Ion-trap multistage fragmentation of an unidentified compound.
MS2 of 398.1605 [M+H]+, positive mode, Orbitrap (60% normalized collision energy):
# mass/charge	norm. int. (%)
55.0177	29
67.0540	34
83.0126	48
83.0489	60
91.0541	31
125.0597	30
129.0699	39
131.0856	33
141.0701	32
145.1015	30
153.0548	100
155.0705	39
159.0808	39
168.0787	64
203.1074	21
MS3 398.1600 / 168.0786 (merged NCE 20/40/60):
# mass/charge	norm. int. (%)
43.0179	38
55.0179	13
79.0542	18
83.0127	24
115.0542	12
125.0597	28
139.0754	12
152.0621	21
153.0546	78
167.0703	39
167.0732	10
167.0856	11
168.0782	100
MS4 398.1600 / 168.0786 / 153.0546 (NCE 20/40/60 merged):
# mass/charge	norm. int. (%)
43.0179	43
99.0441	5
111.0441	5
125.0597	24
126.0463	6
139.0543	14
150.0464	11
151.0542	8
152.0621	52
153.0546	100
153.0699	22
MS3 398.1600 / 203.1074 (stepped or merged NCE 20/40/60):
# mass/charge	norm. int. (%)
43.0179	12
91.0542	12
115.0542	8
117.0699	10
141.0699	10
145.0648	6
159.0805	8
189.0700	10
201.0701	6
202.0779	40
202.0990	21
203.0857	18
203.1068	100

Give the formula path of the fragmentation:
C22H24NO6+, minus C13H12NO3 gives C9H12O3+, minus CH3 gives C8H9O3+
C22H24NO6+, minus C9H9NO4 gives C13H15O2+
- Which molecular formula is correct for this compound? C22H23NO6
- Compound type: Nitrobenzenes
- Metabolite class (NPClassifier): Polyketides; Cyclic polyketides
- Top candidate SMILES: COc1oc(C2CC(=CC(C)=Cc3ccc([N+](=O)[O-])cc3)CO2)c(C)c(=O)c1C
- What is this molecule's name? Aureothin
- What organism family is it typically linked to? Streptomycetaceae
